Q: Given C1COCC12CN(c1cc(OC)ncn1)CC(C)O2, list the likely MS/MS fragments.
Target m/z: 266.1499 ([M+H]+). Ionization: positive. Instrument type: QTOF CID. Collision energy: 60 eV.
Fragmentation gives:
79.0296[17] C4H3N2+
80.0500[17] C5H6N+
81.0455[13] C4H5N2+
95.0250[17] C4H3N2O+
95.0609[12]
96.0328[100] C4H4N2O+
99.0560[12]
107.0610[19]
109.0403[46] C5H5N2O+
111.0563[10] C5H7N2O+
112.0765[29] C6H10NO+
122.0723[10] C6H8N3+
123.0563[18] C6H7N2O+
136.0515[72] C6H6N3O+
138.0668[29] C6H8N3O+
150.0668[20] C7H8N3O+
164.0828[22] C8H10N3O+
166.0984[10] C8H12N3O+
176.0826[21] C9H10N3O+
206.0936[26] C10H12N3O2+
Collision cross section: 160.8
